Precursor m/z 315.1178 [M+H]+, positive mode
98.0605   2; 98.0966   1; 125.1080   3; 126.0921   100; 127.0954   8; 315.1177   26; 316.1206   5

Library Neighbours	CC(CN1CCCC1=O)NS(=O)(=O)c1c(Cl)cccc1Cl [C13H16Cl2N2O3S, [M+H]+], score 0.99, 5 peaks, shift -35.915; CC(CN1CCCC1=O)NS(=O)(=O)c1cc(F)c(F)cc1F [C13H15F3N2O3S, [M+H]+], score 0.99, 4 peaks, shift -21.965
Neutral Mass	314.1100
Candidate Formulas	C14H19FN2O3S (+1.5 ppm), C9H23ClN6S2 (-2.8 ppm), C12H16F2N6S (-6.4 ppm), C15H20FO4P (+7.0 ppm); 50 CHNOPSFCl formulas within 10 ppm
Formula	C14H19FN2O3S
Fragments	126.0921 C7H12NO+; 125.1080 C7H13N2+
Smiles	Cc1ccc(S(=O)(=O)NC(C)CN2CCCC2=O)c(F)c1
Instrument	Bruker timsTOF Pro 2
Collision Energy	20 eV
Ccs	166.2
